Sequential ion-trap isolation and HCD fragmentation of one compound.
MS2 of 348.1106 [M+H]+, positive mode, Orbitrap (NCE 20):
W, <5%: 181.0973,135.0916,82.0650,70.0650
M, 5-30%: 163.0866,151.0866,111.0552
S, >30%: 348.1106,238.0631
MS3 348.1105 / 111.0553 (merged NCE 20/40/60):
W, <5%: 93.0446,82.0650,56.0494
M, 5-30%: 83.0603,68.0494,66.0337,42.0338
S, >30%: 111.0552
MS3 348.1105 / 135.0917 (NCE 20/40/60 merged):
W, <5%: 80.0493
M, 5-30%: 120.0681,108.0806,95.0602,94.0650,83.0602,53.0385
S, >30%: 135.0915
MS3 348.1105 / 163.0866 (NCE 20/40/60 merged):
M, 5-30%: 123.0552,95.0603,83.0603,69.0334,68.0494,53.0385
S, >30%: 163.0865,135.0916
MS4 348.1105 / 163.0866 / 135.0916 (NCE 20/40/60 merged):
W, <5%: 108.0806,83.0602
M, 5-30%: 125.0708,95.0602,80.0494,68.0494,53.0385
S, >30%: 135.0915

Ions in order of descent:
C17H19ClN3O3+, minus C12H12ClNO2 gives C5H7N2O+
C17H19ClN3O3+, minus C9H8ClNO3 gives C8H11N2+
C17H19ClN3O3+, minus C8H8ClNO2 gives C9H11N2O+, minus CO gives C8H11N2+
1. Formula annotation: C17H18ClN3O3
2. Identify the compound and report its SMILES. Cc1ccc(=O)n(CC2CN(C(=O)COc3cccc(Cl)c3)C2)n1
